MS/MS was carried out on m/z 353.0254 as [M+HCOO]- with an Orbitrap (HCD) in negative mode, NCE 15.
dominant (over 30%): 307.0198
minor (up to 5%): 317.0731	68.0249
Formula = C12H13BrN4O
Precursor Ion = C13H14BrN4O3-
Rdbe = 8
Groups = amide; benzene ring; aryl bromide
Smiles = CC(CC(=O)Nc1ccc(Br)cc1)n1cncn1
